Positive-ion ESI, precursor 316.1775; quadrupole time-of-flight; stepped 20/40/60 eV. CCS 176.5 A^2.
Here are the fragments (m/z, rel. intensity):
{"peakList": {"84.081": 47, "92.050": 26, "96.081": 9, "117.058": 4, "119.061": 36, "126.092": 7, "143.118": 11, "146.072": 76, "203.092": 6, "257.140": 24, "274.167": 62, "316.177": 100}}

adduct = [M+H]+
neutral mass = 315.1695
candidate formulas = C8H23ClFN9O (+1.3 ppm), C16H21N5O2 (+2.2 ppm), C11H21F4N5O (+6.3 ppm), C12H27ClFN3O3 (-7.2 ppm), C11H19F2N9 (-9.3 ppm); 24 CHNOPSFCl formulas within 10 ppm
formula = C16H21N5O2
fragments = 274.167 C14H20N5O+; 257.140 C14H17N4O+; 146.072 C8H8N3+; 143.118 C7H15N2O+; 119.061 C7H7N2+; 96.081 C6H10N+; 92.050 C6H6N+; 84.081 C5H10N+
neutral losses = C2H2O (ketene) to 274.167
diagnostic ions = 84.081 = tetrahydropyridinium (piperidine type)
rdbe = 9
groups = amide, piperidine, pyrazole
smiles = CC(=O)NC1CCCN(C(=O)Cn2cc(-n3cccc3)cn2)C1
